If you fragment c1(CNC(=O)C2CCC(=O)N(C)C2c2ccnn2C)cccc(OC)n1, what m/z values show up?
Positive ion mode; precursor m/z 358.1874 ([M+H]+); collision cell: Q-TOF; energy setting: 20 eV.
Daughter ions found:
122.0607 8 (C7H8NO+) | 124.0875 11 (C6H10N3+) | 139.0869 32 (C7H11N2O+) | 163.0868 5 (C9H11N2O+) | 165.0664 18 (C8H9N2O2+) | 189.0665 38 (C10H9N2O2+) | 194.1292 37 (C10H16N3O+) | 220.1088 100 (C11H14N3O2+) | 235.1083 57 (C12H15N2O3+) | 327.1452 46 (C17H19N4O3+) | 340.1755 7 (C18H22N5O2+) | 358.1877 64 (C18H24N5O3+)
CCS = 179.9
